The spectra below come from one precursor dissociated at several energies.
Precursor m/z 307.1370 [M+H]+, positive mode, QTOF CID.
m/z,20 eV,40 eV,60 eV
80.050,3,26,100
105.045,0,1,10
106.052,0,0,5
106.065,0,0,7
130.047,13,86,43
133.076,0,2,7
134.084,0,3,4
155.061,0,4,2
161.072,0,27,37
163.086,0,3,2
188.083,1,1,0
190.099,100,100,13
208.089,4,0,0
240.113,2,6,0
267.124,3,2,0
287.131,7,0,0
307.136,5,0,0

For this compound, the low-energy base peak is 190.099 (C10H12N3O+) and the high-energy base peak is 80.050 (C5H6N+).
fragments	190.099 C10H12N3O+, 161.072 C9H9N2O+, 130.047 C6H6F2N+, 80.050 C5H6N+
formula	C15H16F2N4O
smiles	N1(c2ccc(NCc3cccn3C(F)F)nc2)CCCC1=O
